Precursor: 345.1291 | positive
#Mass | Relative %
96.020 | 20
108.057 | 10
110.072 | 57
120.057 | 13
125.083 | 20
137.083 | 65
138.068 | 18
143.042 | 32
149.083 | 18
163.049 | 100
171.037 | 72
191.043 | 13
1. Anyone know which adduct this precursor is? [M+H]+
2. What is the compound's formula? C13H15F3N6O2
3. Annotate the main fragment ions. 191.043 C7H6F3N2O+, 163.049 C6H6F3N2+
4. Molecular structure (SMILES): Cc1cn(CC(=O)NC2CCOC2c2ncn[nH]2)nc1C(F)(F)F
5. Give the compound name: 2-[4-methyl-3-(trifluoromethyl)-1H-pyrazol-1-yl]-N-[(2R,3S)-2-(1H-1,2,4-triazol-5-yl)oxolan-3-yl]acetamide
6. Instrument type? Bruker timsTOF Pro 2
7. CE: 40 eV
8. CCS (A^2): 168.6
